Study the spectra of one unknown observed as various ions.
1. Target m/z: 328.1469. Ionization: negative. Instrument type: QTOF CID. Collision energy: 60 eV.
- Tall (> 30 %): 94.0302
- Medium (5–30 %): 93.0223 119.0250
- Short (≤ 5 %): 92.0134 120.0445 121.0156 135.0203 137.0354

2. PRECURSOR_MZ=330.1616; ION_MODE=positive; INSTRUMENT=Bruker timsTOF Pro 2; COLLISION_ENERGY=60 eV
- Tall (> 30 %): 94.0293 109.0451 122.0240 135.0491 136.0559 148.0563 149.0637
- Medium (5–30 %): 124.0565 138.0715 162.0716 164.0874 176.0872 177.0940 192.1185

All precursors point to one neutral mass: 329.1542 from 328.1469 as [M-H]-, 329.1543 from 330.1616 as [M+H]+.
1. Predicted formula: C18H20FN3O2
2. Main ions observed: from the [M+H]+ precursor, 136.0559 C8H7FN+; 135.0491 C8H6FN+; 122.0240 C6H4NO2+; 109.0451 C7H6F+; 94.0293 C5H4NO+
3. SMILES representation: Cc1cc(F)ccc1N1CCCC(NC(=O)c2ccc(O)nc2)C1
